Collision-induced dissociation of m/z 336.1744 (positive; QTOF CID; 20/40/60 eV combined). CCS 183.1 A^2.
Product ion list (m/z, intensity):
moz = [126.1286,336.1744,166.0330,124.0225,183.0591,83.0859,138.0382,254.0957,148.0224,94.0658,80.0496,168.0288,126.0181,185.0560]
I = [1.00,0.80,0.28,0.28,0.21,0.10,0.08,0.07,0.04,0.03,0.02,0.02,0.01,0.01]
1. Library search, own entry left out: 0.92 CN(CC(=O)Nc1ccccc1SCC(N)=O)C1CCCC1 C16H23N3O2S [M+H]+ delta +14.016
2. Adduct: [M+H]+
3. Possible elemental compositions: C17H25N3O2S (+1.1 ppm), C10H22FN9OS (+5.7 ppm), C10H25F3N5O2P (-8.0 ppm), C14H27Cl2N5 (+8.3 ppm); 35 CHNOPSFCl formulas within 10 ppm
4. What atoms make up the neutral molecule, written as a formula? C17H25N3O2S
5. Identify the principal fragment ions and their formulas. 183.0591 C8H11N2OS+; 166.0330 C8H8NOS+; 126.1286 C8H16N+; 124.0225 C6H6NS+; 83.0859 C6H11+
6. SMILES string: c1(SCC(N)=O)ccccc1NC(=O)CN(C)C1CCCCC1
7. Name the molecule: 2-[(2-{2-[cyclohexyl(methyl)amino]acetamido}phenyl)sulfanyl]acetamide
